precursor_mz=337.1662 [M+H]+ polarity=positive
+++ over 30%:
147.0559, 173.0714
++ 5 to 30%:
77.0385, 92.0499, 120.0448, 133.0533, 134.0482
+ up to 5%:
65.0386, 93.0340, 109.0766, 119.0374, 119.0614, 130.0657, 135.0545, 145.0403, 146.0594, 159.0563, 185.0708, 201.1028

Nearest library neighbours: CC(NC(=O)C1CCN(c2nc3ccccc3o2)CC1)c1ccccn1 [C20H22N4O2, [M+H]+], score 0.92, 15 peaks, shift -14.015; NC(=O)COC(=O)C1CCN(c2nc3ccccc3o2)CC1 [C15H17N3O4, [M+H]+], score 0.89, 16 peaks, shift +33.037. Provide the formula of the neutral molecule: C19H20N4O2. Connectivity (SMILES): O=C(NCc1ccccn1)C1CCN(c2nc3ccccc3o2)CC1. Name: 1-(1,3-benzoxazol-2-yl)-N-[(pyridin-2-yl)methyl]piperidine-4-carboxamide. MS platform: Bruker timsTOF Pro 2. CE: 60 eV. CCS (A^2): 172.3.
